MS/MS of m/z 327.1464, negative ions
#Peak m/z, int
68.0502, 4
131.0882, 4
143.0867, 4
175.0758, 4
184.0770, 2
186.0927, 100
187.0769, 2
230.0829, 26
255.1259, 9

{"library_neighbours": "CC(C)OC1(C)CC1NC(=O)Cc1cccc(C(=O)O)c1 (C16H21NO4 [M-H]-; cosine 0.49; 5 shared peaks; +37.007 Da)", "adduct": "[M-H]-", "neutral_mass": "328.1535", "formula": "C17H20N4O3", "rdbe": "10", "smiles": "CCn1nncc1C(=O)NCC1CCCc2ccc(C(=O)O)cc21", "instrument": "Bruker timsTOF Pro 2", "collision_energy": "40 eV", "ccs": "177.9"}
